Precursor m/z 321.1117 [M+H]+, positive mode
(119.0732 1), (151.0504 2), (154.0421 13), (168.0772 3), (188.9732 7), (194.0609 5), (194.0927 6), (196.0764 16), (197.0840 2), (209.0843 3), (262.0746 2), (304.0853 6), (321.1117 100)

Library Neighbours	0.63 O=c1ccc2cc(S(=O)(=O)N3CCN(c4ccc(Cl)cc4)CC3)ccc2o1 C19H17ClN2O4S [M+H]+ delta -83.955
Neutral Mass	320.1040
Candidate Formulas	C15H17ClN4O2 (+1.3 ppm), C10H22F2N2O3S2 (+1.4 ppm), C12H21Cl2F3N2 (+3.2 ppm); 34 CHNOPSFCl formulas within 5 ppm
Formula	C15H17ClN4O2
Fragments	304.0853 C15H15ClN3O2+; 194.0927 C9H12N3O2+; 154.0421 C8H9ClN+
Groups	tertiary amine; aniline nitrogen; benzene ring; piperazine; pyrimidine; aryl chloride
Smiles	O=c1cc(CN2CCN(c3ccc(Cl)cc3)CC2)[nH]c(=O)[nH]1
Name	6-{[4-(4-chlorophenyl)-1-piperazinyl]methyl}-2,4(1H,3H)-pyrimidinedione
Instrument	Orbitrap ID-X
Collision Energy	NCE 20
